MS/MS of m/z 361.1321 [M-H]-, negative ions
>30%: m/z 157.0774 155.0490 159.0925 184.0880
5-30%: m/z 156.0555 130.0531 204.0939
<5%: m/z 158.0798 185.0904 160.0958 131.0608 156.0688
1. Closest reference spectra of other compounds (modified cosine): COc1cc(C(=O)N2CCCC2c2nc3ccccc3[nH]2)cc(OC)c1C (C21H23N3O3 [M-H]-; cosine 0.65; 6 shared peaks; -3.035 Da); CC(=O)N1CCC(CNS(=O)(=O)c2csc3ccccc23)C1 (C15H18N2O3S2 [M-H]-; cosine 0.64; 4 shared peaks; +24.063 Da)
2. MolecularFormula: C17H19FN4O4
3. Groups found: carboxylic acid; amide; benzene ring; morpholine; aryl fluoride
4. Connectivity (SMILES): CCCc1nc(C(=O)N2CCOC(C(=O)O)C2)nn1-c1ccccc1F
5. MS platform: Bruker timsTOF Pro 2
6. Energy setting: 40 eV
7. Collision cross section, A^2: 183.2
